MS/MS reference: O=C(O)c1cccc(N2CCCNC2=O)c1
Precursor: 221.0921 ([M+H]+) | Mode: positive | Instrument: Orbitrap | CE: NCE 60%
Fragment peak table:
56.013 / 7% C2H2NO+
56.049 / 14% C3H6N+
65.038 / 4%
79.054 / 4% C6H7+
92.049 / 5% C6H6N+
95.049 / 10% C6H7O+
104.049 / 5% C7H6N+
106.065 / 7% C7H8N+
117.057 / 4% C8H7N+
118.065 / 7% C8H8N+
119.036 / 3% C7H5NO+
119.060 / 5% C7H7N2+
120.044 / 5% C7H6NO+
147.055 / 100% C8H7N2O+
150.055 / 10% C8H8NO2+
175.086 / 13% C10H11N2O+
